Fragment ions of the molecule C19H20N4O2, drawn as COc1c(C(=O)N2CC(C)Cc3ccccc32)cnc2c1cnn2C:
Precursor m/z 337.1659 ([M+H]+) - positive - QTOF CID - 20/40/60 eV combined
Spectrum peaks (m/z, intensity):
S (>30%) | 305.1403	337.1673
M (5-30%) | 132.0557	162.0671	190.0619	192.0774	263.0944
W (<5%) | 146.0974	147.0437	175.0398	176.0460	235.0981
Collision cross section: 177.3
